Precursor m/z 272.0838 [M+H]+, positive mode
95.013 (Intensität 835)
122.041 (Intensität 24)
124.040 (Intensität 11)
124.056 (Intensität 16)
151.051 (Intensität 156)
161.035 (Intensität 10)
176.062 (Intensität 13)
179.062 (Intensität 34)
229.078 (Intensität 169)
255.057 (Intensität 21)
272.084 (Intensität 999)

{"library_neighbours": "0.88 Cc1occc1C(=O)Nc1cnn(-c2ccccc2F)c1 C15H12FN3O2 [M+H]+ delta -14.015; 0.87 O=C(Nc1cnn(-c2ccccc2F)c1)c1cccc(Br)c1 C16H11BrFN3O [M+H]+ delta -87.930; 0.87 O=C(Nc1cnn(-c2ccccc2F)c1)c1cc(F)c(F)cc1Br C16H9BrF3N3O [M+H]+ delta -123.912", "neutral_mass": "271.0757", "candidate_formulas": "C9H13F4N3S (-0.4 ppm), C7H10FN9S (+0.5 ppm), C6H12ClF2N7O (+2.0 ppm), C14H10FN3O2 (+3.0 ppm), C10H19Cl2NO3 (+8.6 ppm); 26 CHNOPSFCl formulas within 10 ppm", "formula": "C14H10FN3O2", "rdbe": "11", "name": "N-[1-(2-fluorophenyl)-1H-pyrazol-4-yl]furan-3-carboxamide", "smiles": "O=C(Nc1cnn(-c2ccccc2F)c1)c1ccoc1", "instrument": "Bruker timsTOF Pro 2", "collision_energy": "20 eV", "ccs": "160.6"}
